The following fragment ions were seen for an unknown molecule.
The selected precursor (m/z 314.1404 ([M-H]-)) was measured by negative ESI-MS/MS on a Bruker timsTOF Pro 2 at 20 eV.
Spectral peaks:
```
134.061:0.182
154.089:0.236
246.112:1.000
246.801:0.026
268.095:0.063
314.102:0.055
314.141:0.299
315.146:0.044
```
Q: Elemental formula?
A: C18H21NO4
Q: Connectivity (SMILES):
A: N1(C(=O)Cc2ccc3c(c2)CCO3)CCC2(CC1)CC2C(=O)O
